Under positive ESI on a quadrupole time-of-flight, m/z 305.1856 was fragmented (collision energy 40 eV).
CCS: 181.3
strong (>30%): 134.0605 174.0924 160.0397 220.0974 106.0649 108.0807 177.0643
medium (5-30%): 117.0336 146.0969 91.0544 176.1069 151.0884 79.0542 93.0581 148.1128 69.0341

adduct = [M+H]+
formula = C17H24N2O3
groups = amide, benzene ring
smiles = c1(C(N)=O)ccc(C)c(NC(=O)C(CC)OC2CCCC2)c1
